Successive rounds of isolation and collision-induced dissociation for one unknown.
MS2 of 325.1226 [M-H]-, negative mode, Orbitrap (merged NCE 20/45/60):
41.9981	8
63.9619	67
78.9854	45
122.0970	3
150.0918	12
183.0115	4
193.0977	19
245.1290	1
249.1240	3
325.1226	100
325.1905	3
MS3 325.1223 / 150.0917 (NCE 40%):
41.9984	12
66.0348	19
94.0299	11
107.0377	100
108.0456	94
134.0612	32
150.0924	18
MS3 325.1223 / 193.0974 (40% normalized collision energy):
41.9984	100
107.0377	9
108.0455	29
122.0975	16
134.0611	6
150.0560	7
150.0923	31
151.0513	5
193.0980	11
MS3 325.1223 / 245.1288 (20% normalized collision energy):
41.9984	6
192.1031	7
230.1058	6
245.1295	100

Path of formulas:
C15H21N2O4S-, minus C6H9NO3S gives C9H12NO-
C15H21N2O4S-, minus C5H8O2S gives C10H13N2O2-
C15H21N2O4S-, minus CH4O2S gives C14H17N2O2-
Q: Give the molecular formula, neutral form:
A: C15H22N2O4S
Q: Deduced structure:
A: CC1(NC(=O)c2cc(CC(C)C)[nH]c(=O)c2)CCS(=O)(=O)C1
